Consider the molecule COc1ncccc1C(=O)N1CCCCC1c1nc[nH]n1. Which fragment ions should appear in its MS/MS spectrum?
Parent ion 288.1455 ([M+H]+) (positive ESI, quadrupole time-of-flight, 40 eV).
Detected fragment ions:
STRONG, 30-100% at m/z 136.040 [C7H6NO2+].
MEDIUM, 5-30% at m/z 78.034 [C5H4N+], 80.050 [C5H6N+], 106.029 [C6H4NO+].
WEAK, 0-5% at m/z 108.045 [C6H6NO+].
Ion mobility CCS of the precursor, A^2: 163.7
